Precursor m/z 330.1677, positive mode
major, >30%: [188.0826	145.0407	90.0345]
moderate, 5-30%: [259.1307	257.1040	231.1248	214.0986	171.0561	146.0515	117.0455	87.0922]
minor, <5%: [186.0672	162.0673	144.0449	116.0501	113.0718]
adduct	[M+H]+
candidate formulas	C15H19N7O2 (+1.2 ppm), C12H20FN7O3 (-2.3 ppm), C20H24FNS (-2.8 ppm), C13H29Cl2N3O2 (-9.9 ppm); 39 CHNOPSFCl formulas within 10 ppm
formula	C15H19N7O2
fragments	259.1307 C12H15N6O+, 214.0986 C12H12N3O+, 113.0718 C5H9N2O+, 90.0345 C6H4N+, 87.0922 C4H11N2+
smiles	CCNC(=O)N1CCN(C(=O)c2ccccc2-n2cnnn2)CC1
instrument	Bruker timsTOF Pro 2
collision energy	stepped 20/40/60 eV
ccs	168.2
